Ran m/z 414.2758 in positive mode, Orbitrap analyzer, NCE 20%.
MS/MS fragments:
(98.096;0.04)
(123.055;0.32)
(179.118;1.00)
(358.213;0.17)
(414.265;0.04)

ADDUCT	[M+H]+
CANDIDATE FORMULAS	C24H35N3O3 (+1.6 ppm), C22H37F2N3S (+2.2 ppm), C21H39ClF3NO (+3.1 ppm), C24H35F4N (-4.9 ppm); 25 CHNOPSFCl formulas within 5 ppm
FORMULA	C24H35N3O3
SMILES	CCOc1ccc(C2(CNC(=O)c3c(C)nn(C(C)(C)C)c3C)CCOCC2)cc1
